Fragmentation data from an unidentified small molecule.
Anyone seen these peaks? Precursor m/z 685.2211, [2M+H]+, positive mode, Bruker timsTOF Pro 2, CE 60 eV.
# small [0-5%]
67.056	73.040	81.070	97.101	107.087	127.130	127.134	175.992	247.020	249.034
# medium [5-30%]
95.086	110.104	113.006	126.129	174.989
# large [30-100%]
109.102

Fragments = 247.020 C8H11N2O3S2+, 174.989 C6H7O2S2+, 126.129 C8H16N+, 109.102 C8H13+, 95.086 C7H11+
Formula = C15H22N2O3S2
Smiles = CS(=O)(=O)c1ccc(CNC(=O)NCC2CCCC23CC3)s1
